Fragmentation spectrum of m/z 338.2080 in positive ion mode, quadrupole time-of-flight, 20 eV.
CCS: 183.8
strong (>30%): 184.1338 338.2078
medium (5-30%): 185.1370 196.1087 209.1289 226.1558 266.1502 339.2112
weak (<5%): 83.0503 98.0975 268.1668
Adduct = [M+H]+
Formula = C17H27N3O4
Smiles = N1(Cc2noc(C3CCOCC3)n2)CC(C)(C)OC2(CCOC2)C1
Name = 7,7-dimethyl-9-{[5-(oxan-4-yl)-1,2,4-oxadiazol-3-yl]methyl}-2,6-dioxa-9-azaspiro[4.5]decane
